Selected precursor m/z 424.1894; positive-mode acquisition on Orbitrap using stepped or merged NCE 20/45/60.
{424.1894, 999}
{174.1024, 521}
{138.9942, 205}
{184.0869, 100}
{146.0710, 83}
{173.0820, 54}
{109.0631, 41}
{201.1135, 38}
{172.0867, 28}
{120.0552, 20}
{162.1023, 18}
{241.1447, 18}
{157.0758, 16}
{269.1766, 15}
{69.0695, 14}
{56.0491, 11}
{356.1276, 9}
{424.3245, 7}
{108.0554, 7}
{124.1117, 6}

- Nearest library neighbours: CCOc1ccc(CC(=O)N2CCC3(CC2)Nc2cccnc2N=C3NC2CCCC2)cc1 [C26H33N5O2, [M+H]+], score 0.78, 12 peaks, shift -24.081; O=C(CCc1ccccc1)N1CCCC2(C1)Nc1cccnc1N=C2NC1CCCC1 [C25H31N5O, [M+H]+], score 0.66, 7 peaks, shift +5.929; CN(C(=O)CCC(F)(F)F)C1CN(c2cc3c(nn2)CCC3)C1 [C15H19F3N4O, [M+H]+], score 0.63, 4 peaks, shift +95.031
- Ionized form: [M+H]+
- Candidate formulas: C21H22FN7O2 (+0.5 ppm), C23H26ClN5O (-1.1 ppm), C20H32ClF2NO2S (+2.6 ppm); 66 CHNOPSFCl formulas within 5 ppm
- What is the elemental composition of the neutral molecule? C23H26ClN5O
- Any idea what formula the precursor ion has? C23H27ClN5O+
- Contained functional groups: amide, benzene ring, pyridine, piperidine, aryl chloride
- Connectivity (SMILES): O=C(c1ccccc1Cl)N1CCC2(CC1)Nc1cccnc1N=C2NC1CCCC1
- What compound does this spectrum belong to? 1-(2-CHLOROBENZOYL)-N-CYCLOPENTYL-1'H-SPIRO[PIPERIDINE-4,2'-PYRIDO[2,3-B]PYRAZIN]-3'-AMINE
